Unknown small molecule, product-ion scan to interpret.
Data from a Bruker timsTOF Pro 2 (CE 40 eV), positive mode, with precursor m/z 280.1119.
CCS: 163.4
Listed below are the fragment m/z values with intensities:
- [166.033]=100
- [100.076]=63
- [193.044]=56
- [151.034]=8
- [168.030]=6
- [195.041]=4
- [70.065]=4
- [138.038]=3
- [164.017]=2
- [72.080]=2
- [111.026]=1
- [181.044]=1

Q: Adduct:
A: [M+H]+
Q: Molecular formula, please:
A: C13H17N3O2S
Q: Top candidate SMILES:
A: Cc1sc2nc(CN3CCOCC3)[nH]c(=O)c2c1C
